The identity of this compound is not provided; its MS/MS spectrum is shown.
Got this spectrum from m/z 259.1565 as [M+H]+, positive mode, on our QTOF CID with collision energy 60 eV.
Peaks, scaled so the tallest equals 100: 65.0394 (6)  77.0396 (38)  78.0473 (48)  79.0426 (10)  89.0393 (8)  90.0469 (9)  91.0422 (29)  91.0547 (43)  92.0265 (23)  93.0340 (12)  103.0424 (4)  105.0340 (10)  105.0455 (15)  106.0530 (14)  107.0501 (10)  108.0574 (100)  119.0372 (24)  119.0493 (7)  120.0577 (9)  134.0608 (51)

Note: [M+H]+ assumed; M = 259.1565 - 1.0073 = 258.1492 Da.
How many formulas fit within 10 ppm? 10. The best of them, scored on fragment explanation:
C11H19FN4O2 +0.1 ppm, 81%
C12H23N2O2P -1.9 ppm, 81%
C14H18N4O +4.5 ppm, 100%
C14H18N4O was retained as the molecular formula: +4.5 ppm, RDBE 8, best fragment agreement.
With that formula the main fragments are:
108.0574 C5H6N3+, loss of C9H13NO
105.0340 C7H5O+, loss of C7H14N4
93.0340 C6H5O+, loss of C8H14N4
92.0265 C4H2N3+, loss of C10H17NO
91.0547 C7H7+, loss of C7H12N4O
78.0473 C6H6+, loss of C8H13N4O
77.0396 C6H5+, loss of C8H14N4O; phenyl
The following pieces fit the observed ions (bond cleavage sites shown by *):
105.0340 *c1cccc(OC)c1
93.0340 *Oc1cccc(*)c1
78.0473 *c1cccc(*)c1
77.0396 *c1cccc(*)c1
The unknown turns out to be 2-(cyclopentylmethyl)-5-(3-methoxyphenyl)-2H-1,2,3,4-tetrazole; its formula is C14H18N4O and its SMILES is COc1cccc(-c2nnn(CC3CCCC3)n2)c1.
